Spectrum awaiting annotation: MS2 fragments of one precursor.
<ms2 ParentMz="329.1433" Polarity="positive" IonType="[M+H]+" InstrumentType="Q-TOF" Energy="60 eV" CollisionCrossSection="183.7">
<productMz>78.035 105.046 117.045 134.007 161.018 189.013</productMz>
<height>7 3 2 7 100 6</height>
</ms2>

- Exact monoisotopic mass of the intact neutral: 328.1358
- Best-matching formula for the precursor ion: C17H21N4OS+
- Dominant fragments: 189.013 C9H5N2OS+, 161.018 C8H5N2S+, 78.035 C5H4N+
- Proposed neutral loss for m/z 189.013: C8H16N2
- Formula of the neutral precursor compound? C17H20N4OS
- SMILES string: O=C(c1cnc(-c2ccccn2)s1)N1CCN2CCCCC2C1
